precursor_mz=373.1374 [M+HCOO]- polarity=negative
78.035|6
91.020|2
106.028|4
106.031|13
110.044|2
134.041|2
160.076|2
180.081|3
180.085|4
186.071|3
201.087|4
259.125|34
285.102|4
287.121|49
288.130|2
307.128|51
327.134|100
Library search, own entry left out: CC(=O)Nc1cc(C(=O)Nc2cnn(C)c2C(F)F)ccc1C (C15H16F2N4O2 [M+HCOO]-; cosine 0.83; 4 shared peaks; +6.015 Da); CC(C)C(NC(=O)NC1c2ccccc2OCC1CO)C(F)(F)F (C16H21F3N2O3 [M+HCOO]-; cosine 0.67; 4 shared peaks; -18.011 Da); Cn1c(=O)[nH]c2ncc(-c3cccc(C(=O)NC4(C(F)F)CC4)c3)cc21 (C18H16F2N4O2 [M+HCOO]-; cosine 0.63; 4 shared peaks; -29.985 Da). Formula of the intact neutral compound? C16H19F3N2O2. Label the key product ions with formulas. 327.134 C16H18F3N2O2-; 259.125 C15H16FN2O-; 78.035 C5H4N-. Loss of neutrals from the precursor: CH2O2 (formic acid from the adduct) to 327.134. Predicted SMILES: O=C(NCC1CC(F)(F)C1)c1ccc(N2CCOCC2)c(F)c1. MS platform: Bruker timsTOF Pro 2. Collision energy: stepped 20/40/60 eV. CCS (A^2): 192.8.
